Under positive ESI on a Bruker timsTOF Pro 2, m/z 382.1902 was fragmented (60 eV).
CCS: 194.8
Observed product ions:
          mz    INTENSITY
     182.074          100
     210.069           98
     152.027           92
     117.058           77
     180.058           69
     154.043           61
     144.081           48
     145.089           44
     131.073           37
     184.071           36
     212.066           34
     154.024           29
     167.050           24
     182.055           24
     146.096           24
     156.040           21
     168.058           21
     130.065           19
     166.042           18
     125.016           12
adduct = [M+H]+
candidate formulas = C18H33Cl2NO3 (-2.2 ppm), C19H28ClN3O3 (+2.6 ppm), C18H25F2N5S (+8.0 ppm); 63 CHNOPSFCl formulas within 10 ppm
formula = C19H28ClN3O3
smiles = CC1(C)OCCC1CNC(=O)NCc1cc(Cl)ccc1N1CCOCC1
